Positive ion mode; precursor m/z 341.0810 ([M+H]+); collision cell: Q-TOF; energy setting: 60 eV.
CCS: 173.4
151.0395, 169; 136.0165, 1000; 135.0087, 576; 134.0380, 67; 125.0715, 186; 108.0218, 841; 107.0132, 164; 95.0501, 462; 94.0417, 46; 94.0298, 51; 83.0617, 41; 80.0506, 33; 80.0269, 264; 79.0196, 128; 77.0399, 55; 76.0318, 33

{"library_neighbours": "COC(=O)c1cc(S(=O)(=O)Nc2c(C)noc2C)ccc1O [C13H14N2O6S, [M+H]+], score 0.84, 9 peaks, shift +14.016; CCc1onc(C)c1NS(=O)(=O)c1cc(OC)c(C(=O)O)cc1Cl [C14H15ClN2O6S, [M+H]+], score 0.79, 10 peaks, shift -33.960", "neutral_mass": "340.0729", "formula": "C14H16N2O6S", "precursor_ion": "C14H17N2O6S+", "name": "5-[(3-ethyl-5-methyl-1,2-oxazol-4-yl)sulfamoyl]-2-methoxybenzoic acid", "smiles": "C(C)c1noc(C)c1NS(=O)(=O)c1ccc(OC)c(C(=O)O)c1"}
